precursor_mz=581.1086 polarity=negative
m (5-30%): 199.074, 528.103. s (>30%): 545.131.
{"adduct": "[M+Cl]-", "neutral_mass": "546.1394", "formula": "C25H22ClF3N6O3", "precursor_ion": "C25H22Cl2F3N6O3-", "smiles": "Cc1ccn(-c2cc(Cl)ccc2C(Oc2cc(-c3ccc(CC(N)C(=O)O)cc3)nc(N)n2)C(F)(F)F)n1", "name": "Telotristat", "instrument": "Orbitrap ID-X", "collision_energy": "NCE 20%"}
